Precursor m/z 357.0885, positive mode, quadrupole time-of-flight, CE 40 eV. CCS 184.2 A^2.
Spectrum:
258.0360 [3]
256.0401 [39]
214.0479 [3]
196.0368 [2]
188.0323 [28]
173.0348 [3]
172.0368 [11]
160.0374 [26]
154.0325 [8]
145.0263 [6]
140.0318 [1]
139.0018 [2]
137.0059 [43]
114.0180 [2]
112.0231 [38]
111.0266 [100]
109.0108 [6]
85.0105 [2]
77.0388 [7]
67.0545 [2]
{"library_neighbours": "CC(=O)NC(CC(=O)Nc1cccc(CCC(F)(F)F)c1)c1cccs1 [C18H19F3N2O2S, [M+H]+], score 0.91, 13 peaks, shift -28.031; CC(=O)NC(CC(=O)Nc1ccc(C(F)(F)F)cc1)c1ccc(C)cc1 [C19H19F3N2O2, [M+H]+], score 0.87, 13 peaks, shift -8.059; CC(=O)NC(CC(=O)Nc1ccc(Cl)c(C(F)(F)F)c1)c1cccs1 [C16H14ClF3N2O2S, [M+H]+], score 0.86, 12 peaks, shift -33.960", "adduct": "[M+H]+", "formula": "C16H15F3N2O2S", "precursor_ion": "C16H16F3N2O2S+", "fragments": "188.0323 C8H5F3NO+, 172.0368 C8H5F3N+, 160.0374 C7H5F3N+, 137.0059 C7H5OS+, 111.0266 C6H7S+", "smiles": "CC(=O)NC(CC(=O)Nc1cccc(C(F)(F)F)c1)c1cccs1"}
